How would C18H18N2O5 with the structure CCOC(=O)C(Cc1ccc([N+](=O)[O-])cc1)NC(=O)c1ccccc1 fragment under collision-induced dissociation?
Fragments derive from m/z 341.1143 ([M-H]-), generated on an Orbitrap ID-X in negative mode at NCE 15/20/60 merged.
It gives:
      m/z (Th)  Abundance [%]
=============================
        45.993             11
       136.040            100
       295.071              5
       341.113              7
